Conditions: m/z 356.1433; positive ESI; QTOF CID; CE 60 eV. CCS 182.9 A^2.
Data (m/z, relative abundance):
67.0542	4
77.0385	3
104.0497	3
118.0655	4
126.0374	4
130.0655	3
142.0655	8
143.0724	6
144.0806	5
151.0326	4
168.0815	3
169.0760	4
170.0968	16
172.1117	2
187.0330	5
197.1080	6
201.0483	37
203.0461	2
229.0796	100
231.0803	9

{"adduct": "[M+H-NH3]+", "neutral_mass": "372.1620", "candidate_formulas": "C19H24N4O2S (+1.5 ppm), C16H23ClF2N6 (-4.0 ppm), C12H24F3N6O2P (-6.6 ppm); 83 CHNOPSFCl formulas within 10 ppm", "formula": "C19H24N4O2S", "precursor_ion": "C19H22N3O2S+", "fragments": "229.0796 C13H13N2S+; 201.0483 C11H9N2S+; 197.1080 C13H13N2+; 187.0330 C10H7N2S+; 169.0760 C11H9N2+; 151.0326 C7H7N2S+; 77.0385 C6H5+; 67.0542 C5H7+", "smiles": "CC(C)C(Sc1nc2c(n1-c1ccccc1)CCCC2)C(=O)NC(N)=O"}
